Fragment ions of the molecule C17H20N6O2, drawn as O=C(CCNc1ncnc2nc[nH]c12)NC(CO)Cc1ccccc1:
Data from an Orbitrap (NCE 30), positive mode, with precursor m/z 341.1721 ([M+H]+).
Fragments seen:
strong (>30%): 136.062 [C5H6N5+] 188.107 [C12H14NO+] 190.072 [C8H8N5O+]
medium (5-30%): 117.070 [C9H9+] 148.062 [C6H6N5+] 206.118 [C12H16NO2+] 341.172 [C17H21N6O2+]
weak (<5%): 72.044 [C3H6NO+] 134.097 [C9H12N+] 152.107 [C9H14NO+] 208.083
